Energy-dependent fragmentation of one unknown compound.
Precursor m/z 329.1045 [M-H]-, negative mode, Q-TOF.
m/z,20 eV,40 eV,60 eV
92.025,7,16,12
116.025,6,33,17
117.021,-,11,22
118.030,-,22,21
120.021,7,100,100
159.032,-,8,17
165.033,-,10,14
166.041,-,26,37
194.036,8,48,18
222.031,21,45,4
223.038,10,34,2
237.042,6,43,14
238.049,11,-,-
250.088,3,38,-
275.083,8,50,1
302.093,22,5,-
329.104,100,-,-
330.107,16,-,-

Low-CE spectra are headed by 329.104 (C19H13N4O2-); high-CE spectra are headed by 120.021 (C5H2N3O-).
Label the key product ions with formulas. 302.093 C18H12N3O2-, 238.049 C12H6N4O2-, 237.042 C12H5N4O2-, 223.038 C12H5N3O2-, 222.031 C12H4N3O2-, 194.036 C11H4N3O-, 166.041 C10H4N3-, 120.021 C5H2N3O-
Provide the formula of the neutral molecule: C19H14N4O2
Write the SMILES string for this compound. N#Cc1cnc(Oc2cccc(C(=O)NCc3ccccc3)c2)cn1
